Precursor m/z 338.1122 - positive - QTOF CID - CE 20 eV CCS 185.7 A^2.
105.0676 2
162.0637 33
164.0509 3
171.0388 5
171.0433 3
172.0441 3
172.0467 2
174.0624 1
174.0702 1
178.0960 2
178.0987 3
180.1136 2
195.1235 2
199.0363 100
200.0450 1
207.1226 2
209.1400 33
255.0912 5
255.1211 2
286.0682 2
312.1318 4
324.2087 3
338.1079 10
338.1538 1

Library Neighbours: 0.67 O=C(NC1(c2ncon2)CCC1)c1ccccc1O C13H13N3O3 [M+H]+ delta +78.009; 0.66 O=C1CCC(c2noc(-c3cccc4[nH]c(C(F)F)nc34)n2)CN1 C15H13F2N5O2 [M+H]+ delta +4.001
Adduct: [M+Na]+
Neutral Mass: 315.1219
Formula: C16H17N3O4
Fragments: 199.0363 C10H8NaO3+; 162.0637 C6H9N3NaO+
Smiles: CCc1cc(C(=O)NC(C(=O)O)c2ccc3c(c2)CCO3)n[nH]1
